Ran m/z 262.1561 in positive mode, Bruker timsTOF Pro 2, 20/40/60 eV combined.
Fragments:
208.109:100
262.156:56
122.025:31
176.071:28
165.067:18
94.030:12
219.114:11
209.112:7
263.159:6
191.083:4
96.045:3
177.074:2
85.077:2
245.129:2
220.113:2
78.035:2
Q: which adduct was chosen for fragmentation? [M+H]+
Assigned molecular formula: C14H19N3O2
SMILES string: O=C(c1ccnc(OC2CCC2)c1)N1CCNCC1
